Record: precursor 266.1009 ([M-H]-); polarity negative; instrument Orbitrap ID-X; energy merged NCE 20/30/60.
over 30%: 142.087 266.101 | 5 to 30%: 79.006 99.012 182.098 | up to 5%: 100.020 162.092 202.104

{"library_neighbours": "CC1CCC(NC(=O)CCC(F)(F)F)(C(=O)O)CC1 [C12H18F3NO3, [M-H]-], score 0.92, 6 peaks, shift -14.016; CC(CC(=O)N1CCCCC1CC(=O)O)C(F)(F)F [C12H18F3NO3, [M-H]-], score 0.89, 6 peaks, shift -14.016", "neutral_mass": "267.1082", "candidate_formulas": "C11H16F3NO3 (-0.2 ppm), C9H21N3O2S2 (+2.5 ppm), C14H18FNOS (-4.3 ppm); 7 CHNOPSFCl formulas within 5 ppm", "formula": "C11H16F3NO3", "groups": "carboxylic acid; amide; piperidine; trifluoromethyl", "smiles": "CC1(C(=O)O)CCCN(C(=O)CCC(F)(F)F)C1"}
